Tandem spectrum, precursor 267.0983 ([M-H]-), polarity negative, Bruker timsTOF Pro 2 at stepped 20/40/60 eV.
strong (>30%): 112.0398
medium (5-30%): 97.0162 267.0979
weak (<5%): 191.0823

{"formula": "C12H16N2O5", "precursor_ion": "C12H15N2O5-", "fragments": "112.0398 C5H6NO2-", "groups": "carboxylic acid, amide, methoxy, piperidine", "smiles": "COCc1cc(C(=O)N2CCCCC2C(=O)O)no1"}
